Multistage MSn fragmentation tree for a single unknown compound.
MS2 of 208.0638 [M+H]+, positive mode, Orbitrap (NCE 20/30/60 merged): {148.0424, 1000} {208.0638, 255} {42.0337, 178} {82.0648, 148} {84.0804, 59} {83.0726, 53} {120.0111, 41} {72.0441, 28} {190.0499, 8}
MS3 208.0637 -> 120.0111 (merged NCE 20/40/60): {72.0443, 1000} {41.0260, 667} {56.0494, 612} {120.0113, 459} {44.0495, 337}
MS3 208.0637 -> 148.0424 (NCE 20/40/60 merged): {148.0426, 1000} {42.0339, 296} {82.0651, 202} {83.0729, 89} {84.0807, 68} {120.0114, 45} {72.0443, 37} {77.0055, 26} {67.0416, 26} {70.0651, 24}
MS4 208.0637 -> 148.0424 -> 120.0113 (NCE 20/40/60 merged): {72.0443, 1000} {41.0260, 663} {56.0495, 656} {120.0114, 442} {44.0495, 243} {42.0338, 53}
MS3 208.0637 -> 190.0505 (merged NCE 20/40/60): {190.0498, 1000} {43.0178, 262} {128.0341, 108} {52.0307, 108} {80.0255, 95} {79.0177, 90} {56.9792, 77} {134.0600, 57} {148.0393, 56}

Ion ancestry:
C7H14NO4S+ -(C4H8O2)-> C3H6NO2S+
C7H14NO4S+ -(C2H4O2)-> C5H10NO2S+ -(C2H4)-> C3H6NO2S+
Write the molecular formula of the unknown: C7H13NO4S. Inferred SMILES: CN1CCS(=O)(=O)CC1CC(=O)O.
